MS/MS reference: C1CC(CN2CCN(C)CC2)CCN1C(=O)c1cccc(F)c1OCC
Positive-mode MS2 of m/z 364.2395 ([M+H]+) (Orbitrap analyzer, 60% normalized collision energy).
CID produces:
55.018: 0.02; 58.065: 0.07; 83.029: 0.04; 91.054: 0.12; 98.096: 0.03; 109.044: 0.07; 111.060: 0.06; 119.049: 0.02
139.019: 1.00; 139.055: 0.62; 149.039: 0.11; 167.050: 0.08; 203.093: 0.06
